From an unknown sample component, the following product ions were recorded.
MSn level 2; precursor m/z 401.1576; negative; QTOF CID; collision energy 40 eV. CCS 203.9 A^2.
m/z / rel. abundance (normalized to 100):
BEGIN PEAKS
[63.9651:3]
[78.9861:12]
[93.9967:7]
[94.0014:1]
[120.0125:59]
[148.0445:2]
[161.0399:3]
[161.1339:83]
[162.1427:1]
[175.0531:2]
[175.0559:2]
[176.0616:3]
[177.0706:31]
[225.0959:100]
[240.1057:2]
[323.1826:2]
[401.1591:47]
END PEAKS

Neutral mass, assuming [M-H]-: 401.1576 + 1.0073 = 402.1649 Da.
Elemental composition C18H30N2O4S2 (+0.4 ppm, RDBE 5), picked from 131 formulas within 10 ppm.
Diagnostic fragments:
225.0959 C12H17O2S-, loss of C6H12N2O2S
177.0706 C6H13N2O2S-, loss of C12H16O2S
161.1339 C12H17-, loss of C6H12N2O4S2
120.0125 C3H6NO2S-, loss of C15H23NO2S
93.9967 CH4NO2S-, loss of C17H25NO2S
78.9861 CH3O2S-, loss of C17H26N2O2S
These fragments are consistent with N-[1-(4-tert-butyl-2,6-dimethylbenzenesulfonyl)piperidin-4-yl]methanesulfonamide, C18H30N2O4S2 (O=S(=O)(c1c(C)cc(C(C)(C)C)cc1C)N1CCC(NS(C)(=O)=O)CC1).
